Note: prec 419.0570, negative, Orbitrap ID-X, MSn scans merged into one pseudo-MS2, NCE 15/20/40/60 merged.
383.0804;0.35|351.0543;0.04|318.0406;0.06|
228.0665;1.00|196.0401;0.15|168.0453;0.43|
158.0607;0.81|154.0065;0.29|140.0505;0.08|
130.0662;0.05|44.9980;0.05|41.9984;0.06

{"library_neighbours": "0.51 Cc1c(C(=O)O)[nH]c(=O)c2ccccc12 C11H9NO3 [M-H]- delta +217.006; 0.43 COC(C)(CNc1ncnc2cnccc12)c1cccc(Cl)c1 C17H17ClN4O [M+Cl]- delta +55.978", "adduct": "[M+Cl]-", "candidate_formulas": "C20H17ClN2O4 (-0.2 ppm), C19H17N2O5P (+0.2 ppm), C9H22ClFN4O7S (-1.5 ppm), C14H12N10O2S (+2.8 ppm); 87 CHNOPSFCl formulas within 5 ppm", "formula": "C20H17ClN2O4", "smiles": "COC(=O)C(Cc1cc(=O)[nH]c2ccccc12)NC(=O)c1ccc(Cl)cc1", "name": "Rebamipide methyl ester"}
